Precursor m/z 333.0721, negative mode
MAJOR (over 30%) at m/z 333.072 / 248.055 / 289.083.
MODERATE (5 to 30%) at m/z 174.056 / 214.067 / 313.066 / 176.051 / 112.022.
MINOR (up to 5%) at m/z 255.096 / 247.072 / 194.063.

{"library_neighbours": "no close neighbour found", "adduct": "[M-H]-", "candidate_formulas": "C16H15FN2O3S (+1.9 ppm), C11H22Cl2FN2O2P (+4.1 ppm), C8H20ClFN6OS2 (-5.6 ppm), C12H24Cl2O4S (+6.4 ppm), C9H16ClN8O2P (-8.6 ppm); 99 CHNOPSFCl formulas within 10 ppm", "formula": "C16H15FN2O3S", "precursor_ion": "C16H14FN2O3S-", "fragments": "313.066 C16H13N2O3S-, 289.083 C15H14FN2OS-, 174.056 C10H8NO2-", "smiles": "Cc1nc(CC(=O)N2CCc3c(F)ccc(C(=O)O)c3C2)cs1", "instrument": "Bruker timsTOF Pro 2", "collision_energy": "20 eV", "ccs": "174.0"}
